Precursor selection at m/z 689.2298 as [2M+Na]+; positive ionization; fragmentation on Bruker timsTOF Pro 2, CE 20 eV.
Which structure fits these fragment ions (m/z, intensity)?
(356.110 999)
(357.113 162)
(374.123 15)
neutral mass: 333.1201
formula: C16H14F3N5
